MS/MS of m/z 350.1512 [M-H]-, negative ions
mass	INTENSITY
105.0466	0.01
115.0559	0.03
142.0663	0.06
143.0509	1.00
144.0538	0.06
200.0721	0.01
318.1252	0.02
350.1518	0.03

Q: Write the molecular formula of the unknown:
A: C20H21N3O3
Q: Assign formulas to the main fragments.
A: 143.0509 C10H7O-
Q: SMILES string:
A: COC1CC(c2ncc[nH]2)N(C(=O)COc2ccc3ccccc3c2)C1
Q: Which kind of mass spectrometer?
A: Bruker timsTOF Pro 2
Q: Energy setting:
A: 20/40/60 eV combined
Q: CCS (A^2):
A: 186.2
